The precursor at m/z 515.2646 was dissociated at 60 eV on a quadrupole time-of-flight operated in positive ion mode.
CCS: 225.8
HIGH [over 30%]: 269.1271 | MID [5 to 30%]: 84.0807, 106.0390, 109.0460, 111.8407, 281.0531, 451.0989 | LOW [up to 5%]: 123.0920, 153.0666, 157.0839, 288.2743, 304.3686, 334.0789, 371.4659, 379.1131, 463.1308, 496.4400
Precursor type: [2M+Na]+
How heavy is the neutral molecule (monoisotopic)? 246.1368
Write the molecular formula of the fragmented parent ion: C28H36N4NaO4+
Key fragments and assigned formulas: 269.1271 C14H18N2NaO2+, 153.0666 C7H9N2O2+, 84.0807 C5H10N+
What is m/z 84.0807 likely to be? C5H10N+
Empirical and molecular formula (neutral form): C14H18N2O2
Double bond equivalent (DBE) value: 7
Identify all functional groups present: amide, primary amine, benzene ring, pyrrolidine
Proposed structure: NCC1CCN(C(=O)C2COc3ccccc32)C1
